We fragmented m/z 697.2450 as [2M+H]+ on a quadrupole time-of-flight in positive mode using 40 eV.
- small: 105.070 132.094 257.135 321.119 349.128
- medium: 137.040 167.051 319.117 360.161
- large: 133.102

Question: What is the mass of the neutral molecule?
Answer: 348.1195
Question: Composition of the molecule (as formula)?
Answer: C19H21FO3S
Question: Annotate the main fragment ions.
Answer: 319.117 C18H20FO2S+; 137.040 C8H6FO+; 132.094 C10H12+
Question: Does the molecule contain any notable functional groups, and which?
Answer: benzene ring; aryl fluoride
Question: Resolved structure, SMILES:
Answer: c1(F)cc2c(c(CS(=O)Cc3ccc(C(C)C)cc3)c1)OCOC2
